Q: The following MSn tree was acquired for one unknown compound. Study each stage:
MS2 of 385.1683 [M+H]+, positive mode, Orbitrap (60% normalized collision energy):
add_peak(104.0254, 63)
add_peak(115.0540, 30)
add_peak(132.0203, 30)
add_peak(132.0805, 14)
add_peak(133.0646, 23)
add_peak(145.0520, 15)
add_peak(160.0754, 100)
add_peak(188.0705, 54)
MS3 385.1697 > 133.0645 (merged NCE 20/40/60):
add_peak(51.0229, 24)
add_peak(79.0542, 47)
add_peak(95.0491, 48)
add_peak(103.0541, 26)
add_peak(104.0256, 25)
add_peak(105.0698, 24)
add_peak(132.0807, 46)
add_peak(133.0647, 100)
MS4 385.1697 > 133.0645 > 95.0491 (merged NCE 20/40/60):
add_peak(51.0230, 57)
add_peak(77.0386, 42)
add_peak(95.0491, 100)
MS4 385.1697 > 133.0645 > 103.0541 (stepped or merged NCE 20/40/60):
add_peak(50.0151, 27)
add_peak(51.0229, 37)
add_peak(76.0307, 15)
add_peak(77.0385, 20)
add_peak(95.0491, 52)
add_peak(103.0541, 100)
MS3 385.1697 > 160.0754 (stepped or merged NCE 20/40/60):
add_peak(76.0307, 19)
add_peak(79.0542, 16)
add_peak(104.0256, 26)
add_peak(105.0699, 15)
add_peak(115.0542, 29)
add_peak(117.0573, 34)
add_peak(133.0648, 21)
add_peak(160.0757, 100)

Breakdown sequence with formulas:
C20H25N4O2S+ -(C10H15N3OS)-> C10H10NO+
{"formula": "C20H24N4O2S", "smiles": "O=C(NC1CC1)c1ccc(C(=O)N2CCN(c3nc(C)cs3)C(C)C2)cc1"}
